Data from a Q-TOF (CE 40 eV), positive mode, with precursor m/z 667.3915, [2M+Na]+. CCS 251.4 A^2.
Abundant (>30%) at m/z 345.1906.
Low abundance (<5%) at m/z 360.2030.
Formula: C16H26N4O3
Smiles: CNC(=O)CC1(O)CCCN(C(=O)c2c[nH]nc2C(C)(C)C)C1
